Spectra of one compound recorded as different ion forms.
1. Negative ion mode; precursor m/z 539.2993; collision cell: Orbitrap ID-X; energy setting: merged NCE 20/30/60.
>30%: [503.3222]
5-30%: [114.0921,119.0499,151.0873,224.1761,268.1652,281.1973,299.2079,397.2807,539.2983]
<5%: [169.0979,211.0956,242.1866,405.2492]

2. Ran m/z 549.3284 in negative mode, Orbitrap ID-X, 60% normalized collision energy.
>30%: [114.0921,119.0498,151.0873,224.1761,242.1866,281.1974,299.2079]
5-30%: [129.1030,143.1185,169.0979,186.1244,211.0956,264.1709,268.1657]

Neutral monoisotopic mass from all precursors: 504.3299 from 539.2993 as [M+Cl]-, 504.3302 from 549.3284 as [M+HCOO]-.
- Give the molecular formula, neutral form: C27H44N4O5
- Peak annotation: from the [M+Cl]- precursor, 503.3222 C27H43N4O5-; 397.2807 C20H37N4O4-; 299.2079 C14H27N4O3-; 281.1973 C14H25N4O2-; 119.0499 C8H7O-
- Can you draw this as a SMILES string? CCCCCC(=O)NC(Cc1ccc(O)cc1)C(=O)NC(C(=O)NCCCCCC(N)=O)C(C)CC
- Best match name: dihexa
